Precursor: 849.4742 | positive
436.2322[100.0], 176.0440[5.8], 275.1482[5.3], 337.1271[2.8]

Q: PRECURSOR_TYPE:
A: [2M+Na]+
Q: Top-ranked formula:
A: C22H31N5O3
Q: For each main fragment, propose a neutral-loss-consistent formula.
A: 436.2322 C22H31N5NaO3+, 275.1482 C12H20N4NaO2+, 176.0440 C6H7N3NaO2+
Q: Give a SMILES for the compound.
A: CC(C)(NC(=O)c1ccccc1)c1noc(CCCNC(=O)NC2CCCCC2)n1
Q: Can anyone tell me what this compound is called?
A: N-[2-(5-{3-[(cyclohexylcarbamoyl)amino]propyl}-1,2,4-oxadiazol-3-yl)propan-2-yl]benzamide
Q: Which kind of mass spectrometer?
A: Bruker timsTOF Pro 2
Q: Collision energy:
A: 60 eV
Q: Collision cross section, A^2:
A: 284.7
